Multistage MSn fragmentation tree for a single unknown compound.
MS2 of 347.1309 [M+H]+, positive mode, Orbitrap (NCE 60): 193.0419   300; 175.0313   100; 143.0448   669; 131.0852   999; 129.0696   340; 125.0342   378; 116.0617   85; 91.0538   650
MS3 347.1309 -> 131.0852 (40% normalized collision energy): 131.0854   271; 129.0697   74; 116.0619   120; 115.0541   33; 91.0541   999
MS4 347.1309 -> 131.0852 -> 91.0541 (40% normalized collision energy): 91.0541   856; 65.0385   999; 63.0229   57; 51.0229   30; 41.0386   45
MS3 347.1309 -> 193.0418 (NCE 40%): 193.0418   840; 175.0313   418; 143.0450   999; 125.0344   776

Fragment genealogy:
C17H17F2N4O2+ -(C7H6F2N4O2)-> C10H11+ -(C3H4)-> C7H7+
formula: C17H16F2N4O2
smiles: Cn1nc(-c2nc(C3CCCc4ccccc43)no2)cc1OC(F)F
